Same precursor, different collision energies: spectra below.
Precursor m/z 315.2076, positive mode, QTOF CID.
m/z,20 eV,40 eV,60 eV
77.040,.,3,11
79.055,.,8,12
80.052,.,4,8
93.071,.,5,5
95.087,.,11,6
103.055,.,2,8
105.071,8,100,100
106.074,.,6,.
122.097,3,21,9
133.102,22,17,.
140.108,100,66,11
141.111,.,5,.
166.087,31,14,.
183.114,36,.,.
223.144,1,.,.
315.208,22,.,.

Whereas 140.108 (C8H14NO+) is the most intense fragment under gentle conditions, 105.071 (C8H9+) prevails under harsh ones.
- which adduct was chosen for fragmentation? [M+H]+
- Assign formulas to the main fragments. 183.114 C9H15N2O2+; 166.087 C9H12NO2+; 140.108 C8H14NO+; 133.102 C10H13+; 122.097 C8H12N+; 105.071 C8H9+; 95.087 C7H11+; 79.055 C6H7+
- Best-fit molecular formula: C19H26N2O2
- Molecular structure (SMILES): CCC(NC(=O)N1CC2C3CCC(O3)C2C1)c1ccc(C)cc1
